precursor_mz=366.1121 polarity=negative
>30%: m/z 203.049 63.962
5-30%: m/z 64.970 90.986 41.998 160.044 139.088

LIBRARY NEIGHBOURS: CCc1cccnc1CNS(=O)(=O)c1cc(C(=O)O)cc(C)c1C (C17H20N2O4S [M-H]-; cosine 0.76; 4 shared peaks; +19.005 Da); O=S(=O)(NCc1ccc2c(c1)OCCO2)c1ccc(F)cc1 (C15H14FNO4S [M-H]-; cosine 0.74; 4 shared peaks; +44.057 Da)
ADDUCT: [M-H]-
NEUTRAL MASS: 367.1202
FORMULA: C16H21N3O5S
PRECURSOR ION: C16H20N3O5S-
SMILES: COc1ccc(CNC(=O)N2CC3(C2)C(C(N)=O)CCS3(=O)=O)cc1
INSTRUMENT: Orbitrap ID-X, MSn scans merged into one pseudo-MS2
COLLISION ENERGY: merged NCE 20/30/40/60
